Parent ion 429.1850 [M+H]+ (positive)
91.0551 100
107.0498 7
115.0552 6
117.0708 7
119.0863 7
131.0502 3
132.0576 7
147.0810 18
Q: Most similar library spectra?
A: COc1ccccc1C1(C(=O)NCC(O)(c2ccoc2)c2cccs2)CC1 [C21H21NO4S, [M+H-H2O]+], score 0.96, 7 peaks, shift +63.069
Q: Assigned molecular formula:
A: C23H28N2O4S
Q: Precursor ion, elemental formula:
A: C23H29N2O4S+
Q: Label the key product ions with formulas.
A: 147.0810 C10H11O+; 132.0576 C9H8O+; 119.0863 C9H11+; 107.0498 C7H7O+; 91.0551 C7H7+
Q: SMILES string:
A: c1(C2(C(=O)NC3CCN(S(=O)(=O)Cc4ccccc4)CC3)CC2)ccccc1OC
Q: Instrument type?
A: Bruker timsTOF Pro 2
Q: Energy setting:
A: 60 eV
Q: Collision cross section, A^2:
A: 200.1
